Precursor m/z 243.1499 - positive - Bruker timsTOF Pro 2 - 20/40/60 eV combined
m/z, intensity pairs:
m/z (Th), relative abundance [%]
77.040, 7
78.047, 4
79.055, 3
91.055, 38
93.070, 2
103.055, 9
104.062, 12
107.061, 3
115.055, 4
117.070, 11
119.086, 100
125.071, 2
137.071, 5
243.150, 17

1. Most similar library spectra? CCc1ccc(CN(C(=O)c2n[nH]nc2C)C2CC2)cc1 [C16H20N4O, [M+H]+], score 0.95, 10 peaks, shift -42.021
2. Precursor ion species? [M+H]+
3. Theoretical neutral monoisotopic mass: 242.1419
4. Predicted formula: C15H18N2O
5. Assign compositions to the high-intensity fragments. 119.086 C9H11+; 104.062 C8H8+; 91.055 C7H7+
6. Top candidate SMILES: CCc1ccc(CNc2ccc(CO)cn2)cc1
